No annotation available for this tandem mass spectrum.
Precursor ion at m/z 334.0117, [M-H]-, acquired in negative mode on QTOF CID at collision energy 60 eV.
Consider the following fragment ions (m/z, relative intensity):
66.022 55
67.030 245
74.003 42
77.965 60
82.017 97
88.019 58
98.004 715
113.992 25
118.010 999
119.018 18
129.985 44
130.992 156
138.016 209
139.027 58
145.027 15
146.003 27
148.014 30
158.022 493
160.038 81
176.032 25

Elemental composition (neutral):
C11H8F3N3O4S
Any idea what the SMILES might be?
c1c(NS(=O)(=O)c2cn[nH]c2)cc(C(=O)O)cc1C(F)(F)F
